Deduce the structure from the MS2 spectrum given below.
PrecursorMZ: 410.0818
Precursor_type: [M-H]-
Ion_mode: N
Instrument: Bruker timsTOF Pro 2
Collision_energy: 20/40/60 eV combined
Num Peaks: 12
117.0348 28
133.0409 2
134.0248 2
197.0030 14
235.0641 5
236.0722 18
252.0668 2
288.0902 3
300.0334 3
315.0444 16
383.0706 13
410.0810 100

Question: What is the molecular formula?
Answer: C20H17N3O5S
Question: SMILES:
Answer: Cc1noc(NS(=O)(=O)c2ccc(NC(=O)c3cc4ccccc4o3)cc2)c1C
